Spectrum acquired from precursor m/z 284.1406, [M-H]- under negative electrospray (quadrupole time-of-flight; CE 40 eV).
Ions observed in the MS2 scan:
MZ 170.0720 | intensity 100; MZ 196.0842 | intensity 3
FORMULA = C16H19N3O2
GROUPS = alcohol; benzene ring; pyrimidine
SMILES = OC1CCC(Nc2ccnc(-c3ccccc3)n2)CC1O
